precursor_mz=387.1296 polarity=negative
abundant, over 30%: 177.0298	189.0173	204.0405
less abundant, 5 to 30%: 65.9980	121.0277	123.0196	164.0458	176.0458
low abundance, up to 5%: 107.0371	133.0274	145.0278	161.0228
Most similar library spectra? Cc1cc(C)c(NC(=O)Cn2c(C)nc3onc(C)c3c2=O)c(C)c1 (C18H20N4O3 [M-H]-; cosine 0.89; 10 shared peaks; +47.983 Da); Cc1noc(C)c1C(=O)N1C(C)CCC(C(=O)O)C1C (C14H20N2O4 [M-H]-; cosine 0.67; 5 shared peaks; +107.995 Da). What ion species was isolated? [M+HCOO]-. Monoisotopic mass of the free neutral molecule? 342.1328. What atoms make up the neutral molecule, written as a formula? C17H18N4O4. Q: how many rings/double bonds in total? 11. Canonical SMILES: CCOc1ccc(NC(=O)Cn2c(C)nc3onc(C)c3c2=O)cc1. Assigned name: 2-{3,6-DIMETHYL-4-OXO-4H,5H-[1,2]OXAZOLO[5,4-D]PYRIMIDIN-5-YL}-N-(4-ETHOXYPHENYL)ACETAMIDE. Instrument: Orbitrap ID-X. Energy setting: NCE 60.
